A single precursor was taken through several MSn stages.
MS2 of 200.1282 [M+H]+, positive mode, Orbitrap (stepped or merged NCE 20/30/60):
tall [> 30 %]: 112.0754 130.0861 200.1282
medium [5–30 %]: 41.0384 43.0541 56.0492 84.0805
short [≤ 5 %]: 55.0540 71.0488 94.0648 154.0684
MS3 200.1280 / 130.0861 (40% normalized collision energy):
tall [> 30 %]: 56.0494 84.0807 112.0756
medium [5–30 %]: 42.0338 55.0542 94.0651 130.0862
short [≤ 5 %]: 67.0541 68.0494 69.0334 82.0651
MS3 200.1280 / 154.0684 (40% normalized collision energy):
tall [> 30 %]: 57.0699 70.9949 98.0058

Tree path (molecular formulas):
C10H18NO3+, minus C4H6O gives C6H12NO2+
- Give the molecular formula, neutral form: C10H17NO3
- Elucidated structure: CC(C)C(=O)N1CCC(C(=O)O)CC1
